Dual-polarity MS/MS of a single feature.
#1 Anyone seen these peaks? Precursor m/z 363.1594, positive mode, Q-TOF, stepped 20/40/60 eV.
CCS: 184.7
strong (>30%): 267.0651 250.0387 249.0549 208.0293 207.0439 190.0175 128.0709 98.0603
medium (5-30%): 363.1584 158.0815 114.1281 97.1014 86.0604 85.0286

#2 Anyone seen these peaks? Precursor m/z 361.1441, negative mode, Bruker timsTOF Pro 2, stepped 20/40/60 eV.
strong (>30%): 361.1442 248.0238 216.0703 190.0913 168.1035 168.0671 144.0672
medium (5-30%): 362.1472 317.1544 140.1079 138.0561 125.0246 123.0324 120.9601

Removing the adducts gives 362.1521 from 363.1594 as [M+H]+, 362.1514 from 361.1441 as [M-H]-.
Formula	C15H26N2O6S
Fragments	from the [M+H]+ precursor, 267.0651 C8H15N2O6S+; 250.0387 C8H12NO6S+; 249.0549 C8H13N2O5S+; 208.0293 C6H10NO5S+; 98.0603 C5H8NO+
Smiles	C1C(CC(=O)O)OCCN1C(=O)CS(=O)(=O)NC1CCC(C)CC1
